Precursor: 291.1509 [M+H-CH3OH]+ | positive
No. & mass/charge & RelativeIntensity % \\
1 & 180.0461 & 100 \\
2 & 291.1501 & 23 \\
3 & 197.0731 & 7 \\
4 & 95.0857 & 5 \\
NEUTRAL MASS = 322.1693
FORMULA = C17H23FN2O3
RDBE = 7
SMILES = COC1(C)CC(NC(=O)c2ccc(F)c(NC(C)=O)c2)C1(C)C
INSTRUMENT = Bruker timsTOF Pro 2
COLLISION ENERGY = 20 eV
CCS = 169.2
